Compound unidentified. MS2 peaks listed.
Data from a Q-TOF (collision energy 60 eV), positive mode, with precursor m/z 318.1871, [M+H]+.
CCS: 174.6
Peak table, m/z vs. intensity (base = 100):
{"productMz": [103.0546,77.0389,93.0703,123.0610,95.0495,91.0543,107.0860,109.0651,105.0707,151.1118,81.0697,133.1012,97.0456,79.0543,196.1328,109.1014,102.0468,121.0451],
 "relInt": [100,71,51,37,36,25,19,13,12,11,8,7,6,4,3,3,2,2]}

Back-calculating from [M+H]+, 318.1871 - 1.0073 yields a neutral mass of 317.1798 Da.
formula_candidates=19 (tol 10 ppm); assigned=C19H24FNO2; error=+2.3 ppm; rdbe=8
How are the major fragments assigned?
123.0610 C8H8F+, loss of C11H17NO2
103.0546 C8H7+, loss of C11H18FNO2
95.0495 C6H7O+, loss of C13H18FNO
93.0703 C7H9+, loss of C12H16FNO2
77.0389 C6H5+, loss of C13H20FNO2; phenyl
Cleaved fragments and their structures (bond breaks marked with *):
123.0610 *CCc1cccc(F)c1
103.0546 *CCc1cccc(*)c1
93.0703 *Cc1cccc(*)c1
77.0389 *c1cccc(*)c1
Best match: O=C(NCCc1cccc(F)c1)C12CC3CC(CC(O)(C3)C1)C2 [C19H24FNO2]
